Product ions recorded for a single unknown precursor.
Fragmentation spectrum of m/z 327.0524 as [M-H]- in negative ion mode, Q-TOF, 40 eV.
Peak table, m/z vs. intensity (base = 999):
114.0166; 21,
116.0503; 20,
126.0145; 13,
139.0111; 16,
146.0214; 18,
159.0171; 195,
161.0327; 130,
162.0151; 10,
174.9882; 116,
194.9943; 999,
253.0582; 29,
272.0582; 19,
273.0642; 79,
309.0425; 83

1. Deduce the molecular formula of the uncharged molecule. C15H12ClF3N2O
2. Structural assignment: OC1Cc2ccccc2C1Nc1ncc(C(F)(F)F)cc1Cl
